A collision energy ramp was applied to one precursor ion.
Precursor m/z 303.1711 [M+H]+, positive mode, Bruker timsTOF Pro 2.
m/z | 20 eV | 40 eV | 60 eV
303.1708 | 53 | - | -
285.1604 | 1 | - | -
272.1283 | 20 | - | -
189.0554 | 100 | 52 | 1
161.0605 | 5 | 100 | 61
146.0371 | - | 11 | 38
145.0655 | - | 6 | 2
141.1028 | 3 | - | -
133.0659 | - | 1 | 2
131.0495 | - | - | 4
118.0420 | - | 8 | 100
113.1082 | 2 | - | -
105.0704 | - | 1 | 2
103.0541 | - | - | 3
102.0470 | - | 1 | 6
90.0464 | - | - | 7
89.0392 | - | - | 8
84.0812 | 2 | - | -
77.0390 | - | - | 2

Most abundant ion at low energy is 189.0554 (C11H9O3+); at high energy it is 118.0420 (C8H6O+).
FRAGMENTS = 272.1283 C16H18NO3+; 189.0554 C11H9O3+; 161.0605 C10H9O2+; 146.0371 C9H6O2+; 118.0420 C8H6O+
FORMULA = C17H22N2O3
SMILES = CNC1CCCN(C(=O)C2=Cc3cc(OC)ccc3OC2)C1
NAME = 1-(6-methoxy-2H-chromene-3-carbonyl)-N-methylpiperidin-3-amine
